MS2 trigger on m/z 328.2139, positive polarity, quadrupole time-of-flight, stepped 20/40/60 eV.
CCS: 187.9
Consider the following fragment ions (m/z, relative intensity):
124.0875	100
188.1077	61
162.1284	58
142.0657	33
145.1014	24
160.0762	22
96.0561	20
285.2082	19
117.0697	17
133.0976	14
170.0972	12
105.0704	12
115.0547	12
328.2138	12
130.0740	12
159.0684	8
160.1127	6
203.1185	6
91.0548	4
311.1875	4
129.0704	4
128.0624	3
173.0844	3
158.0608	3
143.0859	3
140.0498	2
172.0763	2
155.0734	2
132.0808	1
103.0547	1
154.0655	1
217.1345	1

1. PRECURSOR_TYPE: [M+H]+
2. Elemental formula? C18H25N5O
3. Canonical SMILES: CCc1ccc2c(c1)CCN(C(=O)NCc1nn(CC)nc1C)C2
